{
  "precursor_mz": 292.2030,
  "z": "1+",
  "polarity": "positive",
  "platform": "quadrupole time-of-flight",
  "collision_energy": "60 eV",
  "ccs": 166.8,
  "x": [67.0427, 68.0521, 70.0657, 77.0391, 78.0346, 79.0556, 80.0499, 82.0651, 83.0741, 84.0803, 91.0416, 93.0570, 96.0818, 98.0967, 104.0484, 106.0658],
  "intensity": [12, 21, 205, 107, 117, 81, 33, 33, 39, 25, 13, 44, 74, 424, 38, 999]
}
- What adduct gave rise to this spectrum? [M+H]+
- Can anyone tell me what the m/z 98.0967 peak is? C6H12N+
- Elemental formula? C16H25N3O2
- Functional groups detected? amide; alcohol; tertiary amine; pyridine; piperidine
- What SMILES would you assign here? c1cc(CCC(=O)N(CCO)C2CCN(C)CC2)ccn1
- What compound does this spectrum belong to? N-(2-hydroxyethyl)-N-(1-methylpiperidin-4-yl)-3-(pyridin-4-yl)propanamide
